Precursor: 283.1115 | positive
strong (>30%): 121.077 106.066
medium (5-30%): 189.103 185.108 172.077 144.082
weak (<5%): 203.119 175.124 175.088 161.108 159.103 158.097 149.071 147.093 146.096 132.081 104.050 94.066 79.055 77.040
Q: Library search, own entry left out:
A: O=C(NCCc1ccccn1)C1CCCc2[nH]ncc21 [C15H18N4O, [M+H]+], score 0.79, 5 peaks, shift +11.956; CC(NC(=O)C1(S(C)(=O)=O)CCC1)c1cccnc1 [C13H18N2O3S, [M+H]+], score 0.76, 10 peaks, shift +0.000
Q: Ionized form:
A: [M+H]+
Q: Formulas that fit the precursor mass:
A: C13H15F5O (-0.3 ppm), C13H18N2O3S (+1.5 ppm), C16H14F4 (+3.8 ppm); 31 CHNOPSFCl formulas within 10 ppm
Q: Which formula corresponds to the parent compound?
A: C13H18N2O3S
Q: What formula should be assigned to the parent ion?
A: C13H19N2O3S+
Q: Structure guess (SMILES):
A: Cc1cccnc1CNC(=O)C1(S(C)(=O)=O)CCC1
Q: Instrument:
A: Bruker timsTOF Pro 2
Q: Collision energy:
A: 40 eV
Q: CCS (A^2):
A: 158.8
